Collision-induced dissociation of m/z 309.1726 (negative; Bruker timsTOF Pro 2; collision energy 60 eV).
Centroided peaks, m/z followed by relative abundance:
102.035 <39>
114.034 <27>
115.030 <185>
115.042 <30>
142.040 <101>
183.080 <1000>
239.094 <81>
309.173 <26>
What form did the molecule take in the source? [M-H]-
What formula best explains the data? C18H22N4O
What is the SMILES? c1(-c2nc(C3CC3)n[nH]2)ccc(C(=O)N2CCCCCC2)cc1
